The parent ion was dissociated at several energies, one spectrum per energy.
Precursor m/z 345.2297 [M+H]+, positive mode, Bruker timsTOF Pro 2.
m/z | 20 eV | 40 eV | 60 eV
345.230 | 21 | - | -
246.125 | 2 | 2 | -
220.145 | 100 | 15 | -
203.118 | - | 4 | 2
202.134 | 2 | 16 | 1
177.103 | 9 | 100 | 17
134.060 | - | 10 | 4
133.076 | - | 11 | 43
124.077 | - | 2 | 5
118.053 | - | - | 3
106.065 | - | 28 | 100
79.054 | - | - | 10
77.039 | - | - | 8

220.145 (C12H18N3O+) rules the low-energy spectrum, and 106.065 (C7H8N+) rules the high-energy one.
formula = C19H28N4O2
smiles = C1CN(C(=O)c2cc(CC)ccn2)CCN1C(=O)NC1CCCCC1
